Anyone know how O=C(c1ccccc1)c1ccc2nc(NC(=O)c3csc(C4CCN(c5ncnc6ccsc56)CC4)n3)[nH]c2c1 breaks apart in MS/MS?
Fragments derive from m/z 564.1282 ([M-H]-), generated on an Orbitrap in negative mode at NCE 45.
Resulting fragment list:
over 30%: [262.0611]
5 to 30%: [530.1387; 521.1209; 303.0873]
up to 5%: [244.0507; 367.1182; 236.0818]
